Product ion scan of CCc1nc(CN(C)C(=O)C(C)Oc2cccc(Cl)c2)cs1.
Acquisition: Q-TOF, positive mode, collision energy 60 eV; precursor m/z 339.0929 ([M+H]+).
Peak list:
-----
70.997 <100>
91.055 <31> [C7H7+]
111.001 <40>
120.057 <8>
126.038 <97> [C6H8NS+]
140.054 <18> [C7H10NS+]
155.026 <8> [C8H8ClO+]
155.064 <14> [C7H11N2S+]
-----
CCS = 169.8
